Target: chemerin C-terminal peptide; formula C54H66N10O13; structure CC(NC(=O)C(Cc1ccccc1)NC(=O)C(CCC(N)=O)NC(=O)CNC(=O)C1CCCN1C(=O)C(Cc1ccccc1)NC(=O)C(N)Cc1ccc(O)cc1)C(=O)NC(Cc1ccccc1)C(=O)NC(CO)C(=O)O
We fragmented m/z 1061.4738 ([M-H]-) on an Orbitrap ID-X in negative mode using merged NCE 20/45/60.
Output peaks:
strong (> 30 %): 127.0511 166.0620 170.0933 172.0766 179.0825 [C9H11N2O2-] 217.0978 [C12H13N2O2-] 234.1244 256.1086 309.1239 1061.4708 [C54H65N10O13-]
medium (5–30 %): 123.0562 146.0610 [C9H8NO-] 298.1517 300.1349 326.1506 [C18H20N3O3-] 445.2199
